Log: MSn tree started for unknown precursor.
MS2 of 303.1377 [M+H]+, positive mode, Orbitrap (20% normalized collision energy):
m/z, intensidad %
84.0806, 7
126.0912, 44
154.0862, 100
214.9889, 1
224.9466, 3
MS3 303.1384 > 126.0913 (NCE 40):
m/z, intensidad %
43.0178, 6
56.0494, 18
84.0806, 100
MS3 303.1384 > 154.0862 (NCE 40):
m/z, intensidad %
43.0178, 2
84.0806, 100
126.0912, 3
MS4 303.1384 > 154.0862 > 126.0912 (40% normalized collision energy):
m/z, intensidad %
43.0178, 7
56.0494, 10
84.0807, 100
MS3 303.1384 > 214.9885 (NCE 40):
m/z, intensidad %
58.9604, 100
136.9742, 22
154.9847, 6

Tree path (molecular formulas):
C13H23N2O4S+ -(C6H11NO3S)-> C7H12NO+
C13H23N2O4S+ -(C5H11NO2S)-> C8H12NO2+ -(CO)-> C7H12NO+
What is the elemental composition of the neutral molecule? C13H22N2O4S
State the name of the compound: 1-acetyl-N-[(1-methanesulfonylcyclopropyl)methyl]piperidine-2-carboxamide
Predicted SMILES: CC(=O)N1CCCCC1C(=O)NCC1(S(C)(=O)=O)CC1
